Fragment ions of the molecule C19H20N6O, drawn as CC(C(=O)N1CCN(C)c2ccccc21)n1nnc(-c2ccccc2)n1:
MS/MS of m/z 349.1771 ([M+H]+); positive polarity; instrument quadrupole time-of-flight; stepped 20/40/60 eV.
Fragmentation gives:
104.050|14.5 106.065|15.4 131.062|15.7 132.071|38.3 145.077|15.9
147.092|100.0 159.092|40.1 187.123|40.4 203.116|19.5 218.129|40.4
Collision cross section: 180.3
